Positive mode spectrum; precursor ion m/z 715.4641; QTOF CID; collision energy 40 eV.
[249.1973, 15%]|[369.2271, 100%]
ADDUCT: [2M+Na]+
FORMULA: C19H30N4O2
FRAGMENTS: 369.2271 C19H30N4NaO2+, 249.1973 C15H25N2O+
SMILES: CCc1nc(C2CCCN2CC(=O)N2CCCC3CCCCC32)no1
